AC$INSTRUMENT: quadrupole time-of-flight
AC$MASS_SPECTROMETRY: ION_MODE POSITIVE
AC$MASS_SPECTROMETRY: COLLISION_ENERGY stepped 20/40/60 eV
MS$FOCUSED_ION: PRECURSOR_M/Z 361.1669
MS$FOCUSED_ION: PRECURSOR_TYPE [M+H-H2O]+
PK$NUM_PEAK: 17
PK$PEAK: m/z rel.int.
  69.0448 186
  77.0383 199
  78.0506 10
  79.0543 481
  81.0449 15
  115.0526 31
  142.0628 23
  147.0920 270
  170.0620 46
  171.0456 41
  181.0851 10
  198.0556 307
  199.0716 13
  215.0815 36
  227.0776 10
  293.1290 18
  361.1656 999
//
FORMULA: C21H22N4O3
FRAGMENTS: 198.0556 C12H8NO2+; 147.0920 C9H11N2+; 79.0543 C6H7+
DIAGNOSTIC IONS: 77.0383 = phenyl
SMILES: O=C(NC1CC(Cn2cccn2)CC1O)c1ccncc1Oc1ccccc1
NAME: rac-N-[(1R,2R)-2-hydroxy-4-[(1H-pyrazol-1-yl)methyl]cyclopentyl]-3-phenoxypyridine-4-carboxamide
